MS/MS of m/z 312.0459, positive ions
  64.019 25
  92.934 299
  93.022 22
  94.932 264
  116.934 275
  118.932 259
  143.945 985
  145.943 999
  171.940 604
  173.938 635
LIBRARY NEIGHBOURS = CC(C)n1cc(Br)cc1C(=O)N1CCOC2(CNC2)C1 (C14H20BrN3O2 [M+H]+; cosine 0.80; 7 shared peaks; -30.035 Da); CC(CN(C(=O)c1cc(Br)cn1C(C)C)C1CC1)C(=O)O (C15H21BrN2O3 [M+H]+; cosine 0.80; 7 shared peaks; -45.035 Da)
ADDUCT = [M+H]+
NEUTRAL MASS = 311.0382
FORMULA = C11H14BrN5O
PRECURSOR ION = C11H15BrN5O+
SMILES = n1[nH]c(C)nc1NC(=O)c1cc(Br)cn1C(C)C
INSTRUMENT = Bruker timsTOF Pro 2
COLLISION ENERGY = 60 eV
CCS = 167.5
